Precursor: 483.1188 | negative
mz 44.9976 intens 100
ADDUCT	[M+HCOO]-
NEUTRAL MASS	438.1207
FORMULA	C21H19ClN6O3
PRECURSOR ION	C22H20ClN6O5-
SMILES	O=C(COc1ccc(Cl)cc1)N1CCN(c2ccc3nnc(-c4ccco4)n3n2)CC1
INSTRUMENT	Orbitrap ID-X
COLLISION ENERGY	NCE 60
